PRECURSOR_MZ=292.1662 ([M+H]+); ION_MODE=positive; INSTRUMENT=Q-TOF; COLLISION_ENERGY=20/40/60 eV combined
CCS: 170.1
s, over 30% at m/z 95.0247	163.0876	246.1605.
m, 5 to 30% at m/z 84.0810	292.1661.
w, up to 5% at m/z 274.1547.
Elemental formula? C15H21N3O3. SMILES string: O=C(NC1(C(=O)O)CCCC1)c1ccn(C2CCCC2)n1. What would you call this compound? 1-(1-cyclopentyl-1H-pyrazole-3-amido)cyclopentane-1-carboxylic acid.
